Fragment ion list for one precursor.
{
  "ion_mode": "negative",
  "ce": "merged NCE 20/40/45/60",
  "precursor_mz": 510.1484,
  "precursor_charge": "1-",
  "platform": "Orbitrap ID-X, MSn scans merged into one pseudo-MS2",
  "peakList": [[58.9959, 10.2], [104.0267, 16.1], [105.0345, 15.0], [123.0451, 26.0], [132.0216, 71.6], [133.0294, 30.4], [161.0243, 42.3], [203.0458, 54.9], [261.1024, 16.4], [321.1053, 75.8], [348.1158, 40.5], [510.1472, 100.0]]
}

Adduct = [M-H]-
Formula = C29H25N3O4S
Groups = amide, benzene ring, thiazole
Smiles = Cc1ccccc1C(=O)N1CCc2cc(-c3nc(NC(=O)Cc4ccc5c(c4)OCO5)sc3C)ccc21
